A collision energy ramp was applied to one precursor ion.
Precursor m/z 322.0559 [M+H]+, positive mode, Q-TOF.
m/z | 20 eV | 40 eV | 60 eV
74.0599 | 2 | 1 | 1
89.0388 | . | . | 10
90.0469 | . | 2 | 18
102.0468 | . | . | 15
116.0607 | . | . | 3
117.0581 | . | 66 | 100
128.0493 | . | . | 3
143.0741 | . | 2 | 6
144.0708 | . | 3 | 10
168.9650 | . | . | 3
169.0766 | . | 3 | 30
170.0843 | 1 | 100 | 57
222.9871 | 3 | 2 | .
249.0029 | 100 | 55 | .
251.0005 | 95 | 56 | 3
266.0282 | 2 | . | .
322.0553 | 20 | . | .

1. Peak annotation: 249.0029 C11H10BrN2+, 170.0843 C11H10N2+, 169.0766 C11H9N2+
2. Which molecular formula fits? C14H16BrN3O
3. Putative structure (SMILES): c1cc(Br)ccc1-c1c[nH]c(C(C)NC(=O)CC)n1
